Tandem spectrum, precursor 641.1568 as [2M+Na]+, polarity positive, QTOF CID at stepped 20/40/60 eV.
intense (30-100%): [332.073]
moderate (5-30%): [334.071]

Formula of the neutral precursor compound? C15H16FNO3S
